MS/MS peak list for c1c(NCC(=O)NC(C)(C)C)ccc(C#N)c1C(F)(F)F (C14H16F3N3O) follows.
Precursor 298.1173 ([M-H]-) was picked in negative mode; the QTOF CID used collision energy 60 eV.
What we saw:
pic 100.0204 / 16; pic 110.0039 / 11;
pic 112.0200 / 21; pic 130.0101 / 60;
pic 132.0264 / 21; pic 139.0301 / 22;
pic 150.0163 / 100; pic 152.0308 / 5;
pic 159.0354 / 6; pic 170.0228 / 83;
pic 183.0173 / 11; pic 185.0332 / 25
CCS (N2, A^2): 169.6
